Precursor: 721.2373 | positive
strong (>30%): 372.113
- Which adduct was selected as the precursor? [2M+Na]+
- What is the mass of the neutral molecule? 349.1238
- What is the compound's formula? C17H17F2N3O3
- Instrument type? Bruker timsTOF Pro 2
- Which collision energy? 20 eV
- CCS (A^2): 247.8
